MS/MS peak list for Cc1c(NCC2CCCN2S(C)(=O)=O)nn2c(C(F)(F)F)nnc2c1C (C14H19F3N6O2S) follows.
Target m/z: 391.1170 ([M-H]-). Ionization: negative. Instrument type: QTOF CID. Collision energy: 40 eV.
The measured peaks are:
peak_mz,relative abundance,Annotation
188.0445,18,
201.0398,3,C7H4F3N4-
214.0471,3,
215.0554,39,C8H6F3N4-
217.0704,3,
313.1402,100,C13H16F3N6-
